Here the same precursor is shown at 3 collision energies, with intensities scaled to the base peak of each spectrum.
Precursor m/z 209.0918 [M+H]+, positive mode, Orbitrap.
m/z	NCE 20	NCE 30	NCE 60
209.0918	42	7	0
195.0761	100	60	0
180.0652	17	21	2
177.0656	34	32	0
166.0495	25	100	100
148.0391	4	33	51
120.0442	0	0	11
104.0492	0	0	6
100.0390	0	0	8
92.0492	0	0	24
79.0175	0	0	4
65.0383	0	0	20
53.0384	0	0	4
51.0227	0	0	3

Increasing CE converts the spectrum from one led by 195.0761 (C9H11N2O3+) to one led by 166.0495 (C8H8NO3+).
FRAGMENTS: 195.0761 C9H11N2O3+; 180.0652 C9H10NO3+; 177.0656 C9H9N2O2+; 166.0495 C8H8NO3+; 148.0391 C8H6NO2+; 120.0442 C7H6NO+; 92.0492 C6H6N+
FORMULA: C10H12N2O3
SMILES: COC(=O)c1c[nH]c2c(c1=O)CNCC2
